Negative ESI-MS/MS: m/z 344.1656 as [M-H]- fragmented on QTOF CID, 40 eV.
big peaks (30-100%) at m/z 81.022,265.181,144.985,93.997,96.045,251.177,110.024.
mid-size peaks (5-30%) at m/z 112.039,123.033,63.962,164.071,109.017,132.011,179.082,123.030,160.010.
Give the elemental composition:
C15H27N3O4S
Elucidated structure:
CCN(CC)C(CNC(=O)c1ccc(S(=O)(=O)NC)o1)C(C)C
